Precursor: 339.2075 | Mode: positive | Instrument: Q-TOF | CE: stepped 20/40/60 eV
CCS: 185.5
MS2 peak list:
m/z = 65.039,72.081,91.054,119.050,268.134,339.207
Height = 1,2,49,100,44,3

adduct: [M+H]+
formula: C21H26N2O2
name: N-[2-(4-methoxyphenyl)-2-(pyrrolidin-1-yl)ethyl]-2-methylbenzamide
smiles: COc1ccc(C(CNC(=O)c2ccccc2C)N2CCCC2)cc1
